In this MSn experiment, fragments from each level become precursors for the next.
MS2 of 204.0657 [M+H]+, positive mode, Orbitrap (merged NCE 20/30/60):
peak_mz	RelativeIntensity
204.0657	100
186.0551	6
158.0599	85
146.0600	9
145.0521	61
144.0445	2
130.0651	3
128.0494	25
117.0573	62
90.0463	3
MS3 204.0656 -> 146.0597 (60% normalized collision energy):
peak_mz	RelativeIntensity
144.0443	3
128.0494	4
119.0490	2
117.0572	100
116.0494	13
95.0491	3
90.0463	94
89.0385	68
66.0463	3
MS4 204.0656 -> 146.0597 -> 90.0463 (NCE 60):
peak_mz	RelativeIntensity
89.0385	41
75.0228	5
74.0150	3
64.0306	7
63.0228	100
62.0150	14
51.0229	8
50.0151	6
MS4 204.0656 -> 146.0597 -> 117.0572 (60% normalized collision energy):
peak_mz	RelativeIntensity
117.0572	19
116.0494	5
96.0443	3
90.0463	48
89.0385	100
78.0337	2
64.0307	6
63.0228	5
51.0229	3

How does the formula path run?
C11H10NO3+ -(C2H2O2)-> C9H8NO+ -(CHO)-> C8H7N+
Question: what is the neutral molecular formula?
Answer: C11H9NO3
Question: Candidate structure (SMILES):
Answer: O=C(O)COc1cccc2cccnc12
